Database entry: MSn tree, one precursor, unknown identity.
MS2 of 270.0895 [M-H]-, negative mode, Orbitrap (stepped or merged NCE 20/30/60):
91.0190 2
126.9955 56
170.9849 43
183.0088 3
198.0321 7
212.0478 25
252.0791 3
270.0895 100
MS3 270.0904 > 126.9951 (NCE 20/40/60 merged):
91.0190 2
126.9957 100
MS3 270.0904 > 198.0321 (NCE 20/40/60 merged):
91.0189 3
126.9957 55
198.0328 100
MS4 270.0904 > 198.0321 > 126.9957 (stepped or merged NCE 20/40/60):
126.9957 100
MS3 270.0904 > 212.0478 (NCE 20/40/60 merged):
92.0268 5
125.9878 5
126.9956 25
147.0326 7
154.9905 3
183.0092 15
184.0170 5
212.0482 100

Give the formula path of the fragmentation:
C13H17ClNO3- -(C7H13NO2)-> C6H4ClO-
C13H17ClNO3- -(C4H8O)-> C9H9ClNO2- -(C3H5NO)-> C6H4ClO-
C13H17ClNO3- -(C3H6O)-> C10H11ClNO2-
- Formula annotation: C13H18ClNO3
- What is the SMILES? CCN(CC(C)(C)O)C(=O)c1cc(Cl)ccc1O
